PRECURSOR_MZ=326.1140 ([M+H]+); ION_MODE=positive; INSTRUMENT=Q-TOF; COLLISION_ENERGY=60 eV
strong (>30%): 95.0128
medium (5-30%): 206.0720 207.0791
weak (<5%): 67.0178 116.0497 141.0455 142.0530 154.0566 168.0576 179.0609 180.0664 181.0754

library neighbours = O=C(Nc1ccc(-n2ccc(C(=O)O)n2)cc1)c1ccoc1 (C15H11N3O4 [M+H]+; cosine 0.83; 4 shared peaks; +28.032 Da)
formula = C17H15N3O4
precursor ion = C17H16N3O4+
smiles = CCOC(=O)c1ccn(-c2ccccc2NC(=O)c2ccoc2)n1
